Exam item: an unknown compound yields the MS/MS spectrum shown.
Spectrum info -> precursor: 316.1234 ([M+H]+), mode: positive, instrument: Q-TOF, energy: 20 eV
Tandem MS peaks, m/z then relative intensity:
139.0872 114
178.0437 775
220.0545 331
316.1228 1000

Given [M+H]+, one obtains M = 316.1234 - 1.0073 = 315.1161 Da.
formula_candidates=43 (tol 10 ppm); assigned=C15H17N5OS; error=+2.4 ppm; rdbe=10
Peak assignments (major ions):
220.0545 C10H10N3OS+, loss of C5H8N2
178.0437 C8H8N3S+, loss of C7H10N2O
139.0872 C7H11N2O+, loss of C8H7N3S
Substructure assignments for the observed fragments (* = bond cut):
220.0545 *C1COCCN1c1ncnc2sccc12
178.0437 *CCN(*)c1ncnc2sccc12
139.0872 *OCC(*)c1c(C)n[nH]c1C
Formula C15H17N5OS - structure Cc1n[nH]c(C)c1C1COCCN1c1ncnc2sccc12.
